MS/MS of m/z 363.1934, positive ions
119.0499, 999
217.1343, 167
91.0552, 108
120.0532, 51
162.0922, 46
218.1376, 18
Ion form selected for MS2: [M+H]+
Mass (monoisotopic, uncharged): 362.1855
Which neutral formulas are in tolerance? C20H22N6O (+1.7 ppm), C12H26F4N6S (-4.0 ppm), C19H26N2O5 (+5.4 ppm), C13H27N6O4P (+8.2 ppm); 55 CHNOPSFCl formulas within 10 ppm
Formula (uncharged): C20H22N6O
Write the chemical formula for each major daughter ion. 217.1343 C13H17N2O+, 162.0922 C10H12NO+, 119.0499 C8H7O+, 91.0552 C7H7+
Structure, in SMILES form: Cc1ccc(C(=O)N2CCN(Cc3nnnn3-c3ccccc3)CC2)cc1
Instrument: Bruker timsTOF Pro 2
Which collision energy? 40 eV
CCS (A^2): 193.4
